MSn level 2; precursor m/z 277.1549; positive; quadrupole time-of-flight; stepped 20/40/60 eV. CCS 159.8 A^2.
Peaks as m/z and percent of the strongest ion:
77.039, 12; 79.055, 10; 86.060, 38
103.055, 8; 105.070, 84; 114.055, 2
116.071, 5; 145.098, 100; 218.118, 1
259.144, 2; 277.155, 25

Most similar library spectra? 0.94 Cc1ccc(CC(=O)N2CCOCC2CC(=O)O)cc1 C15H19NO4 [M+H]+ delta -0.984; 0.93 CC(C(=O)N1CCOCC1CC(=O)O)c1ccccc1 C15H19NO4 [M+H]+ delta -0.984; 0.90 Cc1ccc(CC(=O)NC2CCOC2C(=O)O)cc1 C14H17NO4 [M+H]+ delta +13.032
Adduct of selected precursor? [M+H]+
Proposed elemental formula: C15H20N2O3
Rings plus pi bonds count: 7
Translate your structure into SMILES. CNC(=O)C1CN(C(=O)Cc2cccc(C)c2)CCO1
Compound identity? N-methyl-4-[2-(3-methylphenyl)acetyl]morpholine-2-carboxamide
